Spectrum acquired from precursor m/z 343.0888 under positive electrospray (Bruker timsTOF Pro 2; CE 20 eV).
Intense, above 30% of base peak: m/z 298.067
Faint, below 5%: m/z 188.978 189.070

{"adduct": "[M+H]+", "candidate_formulas": "C8H18F4N4O2S2 (+2.3 ppm), C15H19ClN2O3S (+3.0 ppm), C12H23ClN2O3S2 (-6.8 ppm); 102 CHNOPSFCl formulas within 10 ppm", "formula": "C15H19ClN2O3S", "groups": "amide, sulfonamide, benzene ring, pyrrolidine, aryl chloride", "smiles": "Cc1cccc(Cl)c1S(=O)(=O)N1CC2CCCC2C1C(N)=O", "name": "2-(2-chloro-6-methylbenzenesulfonyl)-octahydrocyclopenta[c]pyrrole-1-carboxamide"}
